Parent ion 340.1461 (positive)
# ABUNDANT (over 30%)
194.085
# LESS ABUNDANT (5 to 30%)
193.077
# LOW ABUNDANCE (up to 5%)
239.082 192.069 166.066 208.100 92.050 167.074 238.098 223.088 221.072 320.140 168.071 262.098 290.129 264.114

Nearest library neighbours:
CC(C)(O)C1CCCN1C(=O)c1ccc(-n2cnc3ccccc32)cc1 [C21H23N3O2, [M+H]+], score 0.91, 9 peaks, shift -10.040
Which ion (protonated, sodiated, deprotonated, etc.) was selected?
[M+H]+
Calculate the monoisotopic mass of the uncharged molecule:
339.1383
From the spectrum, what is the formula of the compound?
C19H18FN3O2
Functional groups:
amide; alcohol; benzene ring; pyrrolidine; imidazole
Proposed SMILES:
O=C(c1ccc(-n2cnc3ccccc32)cc1)N1CC(F)CC1CO
Instrument:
Bruker timsTOF Pro 2
CE:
60 eV
CCS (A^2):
188.7
